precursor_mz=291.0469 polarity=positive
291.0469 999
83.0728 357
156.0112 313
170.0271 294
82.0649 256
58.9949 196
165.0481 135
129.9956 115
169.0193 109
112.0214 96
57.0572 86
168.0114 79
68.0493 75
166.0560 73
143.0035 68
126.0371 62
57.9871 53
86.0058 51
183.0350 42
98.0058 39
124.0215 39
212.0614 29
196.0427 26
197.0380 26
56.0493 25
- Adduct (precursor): [M+H]+
- What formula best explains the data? C10H14N2O4S2
- Major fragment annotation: 170.0271 C7H8NO2S+, 169.0193 C7H7NO2S+, 165.0481 C8H9N2S+, 156.0112 C6H6NO2S+, 129.9956 C4H4NO2S+, 112.0214 C5H6NS+, 83.0728 C5H9N+, 82.0649 C5H8N+
- Structural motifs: carboxylic acid, sulfonamide, piperidine, thiazole
- Structural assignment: CS(=O)(=O)N1CCC(c2ncc(C(=O)O)s2)CC1
- Known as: 2-(1-methanesulfonylpiperidin-4-yl)-1,3-thiazole-5-carboxylic acid
- Instrument: Orbitrap ID-X, MSn scans merged into one pseudo-MS2
- Collision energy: stepped or merged NCE 20/40/45/60
